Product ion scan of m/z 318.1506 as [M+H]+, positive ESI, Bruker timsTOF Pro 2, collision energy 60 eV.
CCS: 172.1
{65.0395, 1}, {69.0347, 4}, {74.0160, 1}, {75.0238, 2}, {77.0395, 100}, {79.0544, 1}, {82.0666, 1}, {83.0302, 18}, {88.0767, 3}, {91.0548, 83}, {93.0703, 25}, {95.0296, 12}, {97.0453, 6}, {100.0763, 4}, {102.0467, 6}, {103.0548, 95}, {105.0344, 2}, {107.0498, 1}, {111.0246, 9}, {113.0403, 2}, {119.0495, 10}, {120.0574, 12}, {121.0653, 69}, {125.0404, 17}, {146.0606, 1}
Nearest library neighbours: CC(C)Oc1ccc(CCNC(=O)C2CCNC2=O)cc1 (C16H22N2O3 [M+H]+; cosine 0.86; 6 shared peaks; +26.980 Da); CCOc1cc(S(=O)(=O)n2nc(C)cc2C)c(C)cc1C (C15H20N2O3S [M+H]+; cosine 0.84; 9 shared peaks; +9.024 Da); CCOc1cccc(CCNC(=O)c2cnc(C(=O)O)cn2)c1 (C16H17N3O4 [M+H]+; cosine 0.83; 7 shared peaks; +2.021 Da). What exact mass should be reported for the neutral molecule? 317.1427. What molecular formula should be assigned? C18H20FNO3. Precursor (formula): C18H21FNO3+. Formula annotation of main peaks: 125.0404 C7H6FO+, 121.0653 C8H9O+, 95.0296 C6H4F+, 93.0703 C7H9+, 83.0302 C5H4F+. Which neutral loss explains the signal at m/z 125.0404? C11H15NO2. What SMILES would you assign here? CCC(Oc1ccccc1F)C(=O)NCCc1ccccc1O.
